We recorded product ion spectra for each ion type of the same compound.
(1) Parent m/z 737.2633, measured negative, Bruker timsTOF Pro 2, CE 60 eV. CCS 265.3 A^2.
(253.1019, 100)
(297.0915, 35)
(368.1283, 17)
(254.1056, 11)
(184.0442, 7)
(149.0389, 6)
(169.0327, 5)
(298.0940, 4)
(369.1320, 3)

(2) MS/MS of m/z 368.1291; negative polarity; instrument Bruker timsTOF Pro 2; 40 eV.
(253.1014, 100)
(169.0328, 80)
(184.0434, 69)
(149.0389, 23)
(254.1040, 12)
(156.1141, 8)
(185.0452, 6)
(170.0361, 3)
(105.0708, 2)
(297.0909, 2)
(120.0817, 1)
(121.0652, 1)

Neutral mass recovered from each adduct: 369.1353 from 737.2633 as [2M-H]-, 369.1364 from 368.1291 as [M-H]-.
1. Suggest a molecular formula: C16H23N3O5S
2. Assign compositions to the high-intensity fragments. from the [2M-H]- precursor, 368.1283 C16H22N3O5S-, 297.0915 C13H17N2O4S-, 253.1019 C12H17N2O2S-, 184.0442 C8H10NO2S-, 149.0389 C4H9N2O2S-
3. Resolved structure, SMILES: C1CN(C(=O)NCC)CCN1S(=O)(=O)c1cc(C(=O)O)cc(C)c1C
